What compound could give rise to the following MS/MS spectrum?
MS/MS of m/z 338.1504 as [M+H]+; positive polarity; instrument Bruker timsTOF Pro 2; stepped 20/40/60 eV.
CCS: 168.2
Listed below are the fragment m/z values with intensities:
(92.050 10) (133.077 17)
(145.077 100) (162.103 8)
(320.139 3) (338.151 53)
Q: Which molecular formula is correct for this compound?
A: C19H19N3O3
Q: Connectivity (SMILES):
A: O=C(CCc1ccc(C(=O)O)cc1)NCCc1nc2ccccc2[nH]1
